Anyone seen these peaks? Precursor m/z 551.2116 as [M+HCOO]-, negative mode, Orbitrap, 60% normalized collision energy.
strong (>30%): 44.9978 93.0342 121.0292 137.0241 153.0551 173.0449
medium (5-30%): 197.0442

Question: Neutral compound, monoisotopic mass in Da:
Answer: 506.2152
Question: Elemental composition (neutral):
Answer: C26H34O10
Question: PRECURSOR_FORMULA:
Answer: C27H35O12-
Question: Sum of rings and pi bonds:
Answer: 10
Question: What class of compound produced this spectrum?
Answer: Phenylpropanoids and polyketides / 2-arylbenzofuran flavonoids
Question: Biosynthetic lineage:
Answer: Shikimates and Phenylpropanoids > Lignans
Question: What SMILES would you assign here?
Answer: COc1cc(C2Oc3c(OC)cc(CCCO)cc3C2CO)ccc1OC1OC(C)C(O)C(O)C1O
Question: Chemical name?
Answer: Icariside E4
Question: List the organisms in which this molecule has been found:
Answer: Acer truncatum, Acer saccharum
